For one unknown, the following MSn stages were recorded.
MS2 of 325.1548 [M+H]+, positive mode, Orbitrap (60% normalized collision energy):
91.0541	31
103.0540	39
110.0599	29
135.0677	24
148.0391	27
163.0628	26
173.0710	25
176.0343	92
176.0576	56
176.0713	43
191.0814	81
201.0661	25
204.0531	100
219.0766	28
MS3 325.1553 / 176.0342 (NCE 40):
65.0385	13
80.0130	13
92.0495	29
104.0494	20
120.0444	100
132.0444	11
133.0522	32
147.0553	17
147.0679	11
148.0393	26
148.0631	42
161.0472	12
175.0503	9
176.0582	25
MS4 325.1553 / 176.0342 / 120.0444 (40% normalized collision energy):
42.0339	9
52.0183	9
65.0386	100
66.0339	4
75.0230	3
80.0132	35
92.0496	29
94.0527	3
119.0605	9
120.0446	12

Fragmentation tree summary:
C19H21N2O3+, minus C10H15N gives C9H6NO3+, minus C2O2 gives C7H6NO+
FORMULA: C19H20N2O3
SMILES: c1cccc(CC2N=C(C)c3c(ccc(OC)c3OC)NC2=O)c1
